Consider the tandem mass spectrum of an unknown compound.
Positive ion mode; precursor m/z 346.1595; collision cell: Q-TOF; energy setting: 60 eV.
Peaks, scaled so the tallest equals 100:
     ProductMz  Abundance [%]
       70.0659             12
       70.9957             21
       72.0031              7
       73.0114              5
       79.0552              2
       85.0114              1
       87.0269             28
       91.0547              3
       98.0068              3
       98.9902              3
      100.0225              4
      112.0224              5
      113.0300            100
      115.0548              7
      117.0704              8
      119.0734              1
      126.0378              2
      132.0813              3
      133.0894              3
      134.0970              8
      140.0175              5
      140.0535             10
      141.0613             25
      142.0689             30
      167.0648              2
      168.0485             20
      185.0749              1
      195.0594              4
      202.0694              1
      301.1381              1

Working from [M+H]+: M = 346.1595 - 1.0073 = 345.1522 Da.
Of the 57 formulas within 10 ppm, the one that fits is C18H23N3O2S (+3.3 ppm, RDBE 9).
Diagnostic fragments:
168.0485 C8H10NOS+, loss of C10H14N2O
142.0689 C7H12NS+, loss of C11H12N2O2
141.0613 C7H11NS+, loss of C11H13N2O2
140.0535 C7H10NS+, loss of C11H14N2O2
134.0970 C9H12N+, loss of C9H12N2O2S
117.0704 C9H9+, loss of C9H15N3O2S
115.0548 C9H7+, loss of C9H17N3O2S
113.0300 C5H7NS+, loss of C13H17N2O2
70.0659 C4H8N+, loss of C14H16N2O2S
Which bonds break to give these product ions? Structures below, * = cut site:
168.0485 *C(=O)c1sc(CCC)nc1C
142.0689 *c1sc(CCC)nc1C
141.0613 *c1sc(CCC)nc1C
140.0535 *c1sc(CCC)nc1C
Identity: 2-[(4-methyl-2-propyl-1,3-thiazol-5-yl)formamido]-3-phenylbutanamide, C18H23N3O2S, structure CCCc1nc(C)c(C(=O)NC(C(N)=O)C(C)c2ccccc2)s1.
